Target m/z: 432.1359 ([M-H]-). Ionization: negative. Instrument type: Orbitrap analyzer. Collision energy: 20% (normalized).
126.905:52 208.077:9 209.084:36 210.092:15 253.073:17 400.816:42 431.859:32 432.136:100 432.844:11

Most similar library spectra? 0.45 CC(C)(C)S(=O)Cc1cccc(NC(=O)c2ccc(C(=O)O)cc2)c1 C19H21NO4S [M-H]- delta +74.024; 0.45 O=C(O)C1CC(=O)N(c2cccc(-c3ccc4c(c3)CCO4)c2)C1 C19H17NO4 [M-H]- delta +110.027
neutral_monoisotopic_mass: 433.1445
Formulas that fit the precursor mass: C16H24FN5O6S (+0.1 ppm), C26H24ClNO3 (-3.0 ppm), C15H29ClFN3O6S (-4.1 ppm); 98 CHNOPSFCl formulas within 5 ppm
Which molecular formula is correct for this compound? C26H24ClNO3
